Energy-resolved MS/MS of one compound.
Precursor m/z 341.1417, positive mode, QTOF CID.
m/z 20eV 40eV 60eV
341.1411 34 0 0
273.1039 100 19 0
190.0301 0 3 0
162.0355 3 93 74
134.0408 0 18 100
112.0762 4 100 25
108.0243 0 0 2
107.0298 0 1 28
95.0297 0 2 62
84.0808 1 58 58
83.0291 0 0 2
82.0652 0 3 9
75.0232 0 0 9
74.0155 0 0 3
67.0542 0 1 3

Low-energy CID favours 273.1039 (C15H14FN2O2+), whereas high-energy CID favours 134.0408 (C8H5FN+).
Which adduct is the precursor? [M+H]+. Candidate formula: C18H17FN4O2. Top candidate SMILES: O=C(c1cc(-c2cccc(F)c2)no1)N1CCCC1Cn1cccn1.
